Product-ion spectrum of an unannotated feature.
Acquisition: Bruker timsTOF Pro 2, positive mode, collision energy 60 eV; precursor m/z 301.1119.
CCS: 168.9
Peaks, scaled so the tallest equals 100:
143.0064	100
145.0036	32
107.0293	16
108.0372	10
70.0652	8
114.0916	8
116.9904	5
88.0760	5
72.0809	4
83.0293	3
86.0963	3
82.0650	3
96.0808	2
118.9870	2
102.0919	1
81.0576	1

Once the [M+H]+ adduct is accounted for, M = 301.1119 - 1.0073 = 300.1046 Da.
Against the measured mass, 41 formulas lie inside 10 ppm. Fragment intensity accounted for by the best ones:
C9H15F3N4O4 +0.3 ppm, 73%
C14H18ClFN2O2 +1.8 ppm, 84%
C13H18FN2O3P +2.4 ppm, 35%
C15H13FN4O2 +7.9 ppm, 48%
Final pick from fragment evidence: C14H18ClFN2O2, at +1.8 ppm, RDBE 6.
Peak-by-peak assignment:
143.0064 C7H5ClF+, loss of C7H14N2O2
114.0916 C6H12NO+, loss of C8H7ClFNO
108.0372 C7H5F+, loss of C7H14ClN2O2
107.0293 C7H4F+, loss of C7H15ClN2O2
88.0760 C4H10NO+, loss of C10H9ClFNO
72.0809 C4H10N+, loss of C10H9ClFNO2
70.0652 C4H8N+, loss of C10H11ClFNO2
Structure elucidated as c1(Cl)cccc(F)c1CC(=O)NCC1CN(C)CCO1; its formula is C14H18ClFN2O2.
